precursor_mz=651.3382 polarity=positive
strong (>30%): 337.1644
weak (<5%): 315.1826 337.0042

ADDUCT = [2M+Na]+
NEUTRAL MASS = 314.1743
FORMULA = C17H22N4O2
INSTRUMENT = Bruker timsTOF Pro 2
COLLISION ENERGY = 40 eV
CCS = 246.6
